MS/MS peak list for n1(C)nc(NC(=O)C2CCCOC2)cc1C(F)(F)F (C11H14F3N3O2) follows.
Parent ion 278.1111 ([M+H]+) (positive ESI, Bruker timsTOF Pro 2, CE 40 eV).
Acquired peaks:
65.0394 2
67.0555 29
85.0658 35
104.0309 3
124.0374 4
146.0534 16
158.0531 7
164.0423 5
165.0523 3
166.0596 100
172.0323 15
176.0438 18
178.0596 54
192.0388 20
202.0591 4
204.0755 27
215.0687 4
228.0749 5
230.0909 50
